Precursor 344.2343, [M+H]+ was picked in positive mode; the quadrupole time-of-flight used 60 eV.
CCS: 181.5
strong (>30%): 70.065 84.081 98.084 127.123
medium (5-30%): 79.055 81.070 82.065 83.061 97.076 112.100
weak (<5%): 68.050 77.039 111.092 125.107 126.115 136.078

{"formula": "C20H29N3O2", "smiles": "CN1CCN(CCOc2ccccc2NC(=O)C2CC=CCC2)CC1"}
